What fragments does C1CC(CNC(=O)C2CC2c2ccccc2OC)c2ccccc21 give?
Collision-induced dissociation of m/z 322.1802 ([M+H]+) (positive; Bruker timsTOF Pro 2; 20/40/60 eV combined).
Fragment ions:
# Big peaks (over 30%)
91.0550 131.0862 160.0525 175.0759 322.1813
# Mid-size peaks (5 to 30%)
115.0549 116.0627 121.0656 129.0705 131.0498 132.0570 147.0810
